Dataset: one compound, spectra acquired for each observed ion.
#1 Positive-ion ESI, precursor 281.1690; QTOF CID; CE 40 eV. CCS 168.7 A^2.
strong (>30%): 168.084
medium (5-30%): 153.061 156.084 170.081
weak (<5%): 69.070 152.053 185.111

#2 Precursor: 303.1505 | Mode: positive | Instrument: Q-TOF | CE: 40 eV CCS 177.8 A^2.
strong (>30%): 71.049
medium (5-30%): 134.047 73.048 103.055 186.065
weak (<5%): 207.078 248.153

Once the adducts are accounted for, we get 280.1617 from 281.1690 as [M+H]+, 280.1613 from 303.1505 as [M+Na]+.
Question: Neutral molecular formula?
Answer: C15H24N2OS
Question: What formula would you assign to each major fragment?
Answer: from the [M+H]+ precursor, 168.084 C9H14NS+; 156.084 C8H14NS+; 153.061 C8H11NS+; 152.053 C8H10NS+; 69.070 C5H9+
Question: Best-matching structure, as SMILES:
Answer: CC(C)(C)c1csc(CCNC(=O)C2CCCC2)n1
